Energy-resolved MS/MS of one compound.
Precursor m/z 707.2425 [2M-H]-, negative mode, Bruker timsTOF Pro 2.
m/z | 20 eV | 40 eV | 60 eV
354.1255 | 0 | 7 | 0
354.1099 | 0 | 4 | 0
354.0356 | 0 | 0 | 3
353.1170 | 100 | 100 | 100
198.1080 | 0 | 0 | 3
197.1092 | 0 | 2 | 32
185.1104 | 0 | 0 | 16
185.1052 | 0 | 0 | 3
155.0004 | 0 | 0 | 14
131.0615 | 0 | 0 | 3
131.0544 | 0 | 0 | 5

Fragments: 353.1170 C19H18ClN4O-, 197.1092 C13H13N2-, 155.0004 C6H4ClN2O-
Formula: C19H19ClN4O
Smiles: O=C(c1ccc(Cl)cn1)N1CCC(Cc2nc3ccccc3[nH]2)CC1
